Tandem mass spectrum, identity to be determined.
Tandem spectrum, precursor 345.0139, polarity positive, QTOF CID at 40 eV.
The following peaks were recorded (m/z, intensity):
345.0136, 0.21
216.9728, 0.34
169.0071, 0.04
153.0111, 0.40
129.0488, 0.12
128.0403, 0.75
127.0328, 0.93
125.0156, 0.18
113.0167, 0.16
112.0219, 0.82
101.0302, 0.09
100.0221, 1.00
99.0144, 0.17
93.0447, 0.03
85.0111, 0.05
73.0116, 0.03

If [M+H]+ is correct, the neutral compound is 345.0139 - 1.0073 = 344.0066 Da.
formula_candidates=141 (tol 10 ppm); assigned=C13H13ClN2O3S2; error=+2.9 ppm; rdbe=8
Can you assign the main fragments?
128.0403 C5H8N2S+, loss of C8H6ClO3S
127.0328 C5H7N2S+, loss of C8H7ClO3S
125.0156 C7H6Cl+, loss of C6H8N2O3S2; chlorobenzyl
113.0167 C4H5N2S+, loss of C9H9ClO3S
112.0219 C5H6NS+, loss of C8H8ClNO3S
100.0221 C4H6NS+, loss of C9H8ClNO3S
99.0144 C4H5NS+, loss of C9H9ClNO3S
Bond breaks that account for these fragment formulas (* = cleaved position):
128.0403 *NCc1scnc1C
127.0328 *NCc1scnc1C
113.0167 *NCc1scnc1*
112.0219 *Cc1scnc1C
Compound: 5-chloro-N-[(4-methyl-1,3-thiazol-5-yl)methyl]-2,3-dihydro-1-benzofuran-7-sulfonamide. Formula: C13H13ClN2O3S2. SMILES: Cc1ncsc1CNS(=O)(=O)c1cc(Cl)cc2c1OCC2.
